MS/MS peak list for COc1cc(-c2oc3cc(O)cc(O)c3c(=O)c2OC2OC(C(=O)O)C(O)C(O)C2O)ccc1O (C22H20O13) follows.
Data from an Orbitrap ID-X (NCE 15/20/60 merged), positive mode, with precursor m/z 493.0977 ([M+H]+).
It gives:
153.0180 (101, C7H5O4+), 302.0428 (171, C15H10O7+), 317.0659 (999, C16H13O7+)
